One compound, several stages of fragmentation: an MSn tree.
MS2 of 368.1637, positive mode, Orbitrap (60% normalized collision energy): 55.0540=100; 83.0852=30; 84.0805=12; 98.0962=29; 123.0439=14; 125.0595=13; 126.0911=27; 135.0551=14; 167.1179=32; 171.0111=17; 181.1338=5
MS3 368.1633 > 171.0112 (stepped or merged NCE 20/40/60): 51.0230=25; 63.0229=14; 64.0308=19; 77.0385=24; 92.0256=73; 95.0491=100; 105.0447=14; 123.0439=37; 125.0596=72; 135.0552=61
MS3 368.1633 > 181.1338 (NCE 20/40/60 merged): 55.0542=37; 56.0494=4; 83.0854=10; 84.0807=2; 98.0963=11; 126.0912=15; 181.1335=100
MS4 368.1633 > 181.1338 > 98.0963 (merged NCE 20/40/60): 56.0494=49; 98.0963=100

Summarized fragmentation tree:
C17H26N3O4S+ -(C10H19N3O)-> C7H7O3S+
C17H26N3O4S+ -(C7H9NO3S)-> C10H17N2O+ -(C4H5NO)-> C6H12N+
adduct	[M+H]+
formula	C17H25N3O4S
smiles	COc1ccc(S(=O)(=O)N2CC(NC(=O)N3CCC(C)CC3)C2)cc1
